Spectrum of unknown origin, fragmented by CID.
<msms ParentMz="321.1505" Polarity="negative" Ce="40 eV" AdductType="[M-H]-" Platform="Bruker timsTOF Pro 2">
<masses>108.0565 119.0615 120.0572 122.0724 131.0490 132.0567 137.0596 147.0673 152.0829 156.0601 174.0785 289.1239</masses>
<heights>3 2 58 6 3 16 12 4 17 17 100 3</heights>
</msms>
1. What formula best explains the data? C14H22N6OS
2. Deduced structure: COC1CC(c2nc(C)n[nH]2)N(c2nc(C(C)(C)C)ns2)C1
